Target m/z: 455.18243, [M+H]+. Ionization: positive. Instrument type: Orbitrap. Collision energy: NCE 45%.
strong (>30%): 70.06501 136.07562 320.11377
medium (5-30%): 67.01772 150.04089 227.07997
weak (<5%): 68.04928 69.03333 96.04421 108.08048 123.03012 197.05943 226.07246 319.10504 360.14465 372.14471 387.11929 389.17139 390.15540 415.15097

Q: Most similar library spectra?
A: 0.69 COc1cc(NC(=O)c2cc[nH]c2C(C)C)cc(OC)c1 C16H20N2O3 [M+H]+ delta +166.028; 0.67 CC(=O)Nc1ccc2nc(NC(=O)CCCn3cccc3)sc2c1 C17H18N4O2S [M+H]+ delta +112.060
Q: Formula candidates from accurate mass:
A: C25H22N6O3 (-0.4 ppm), C17H32ClN4O6P (+0.8 ppm), C20H31ClN6S2 (+2.5 ppm), C19H28Cl2N8O (-2.6 ppm); 121 CHNOPSFCl formulas within 5 ppm
Q: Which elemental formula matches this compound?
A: C25H22N6O3
Q: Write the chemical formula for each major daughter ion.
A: 320.11377 C17H14N5O2+, 150.04089 C5H4N5O+, 136.07562 C8H10NO+, 70.06501 C4H8N+, 67.01772 C4H3O+
Q: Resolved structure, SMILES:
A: CC#CC(=O)N1CCC(n2c(=O)n(-c3ccc(Oc4ccccc4)cc3)c3c(N)ncnc32)C1
Q: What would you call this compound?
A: Tirabrutinib
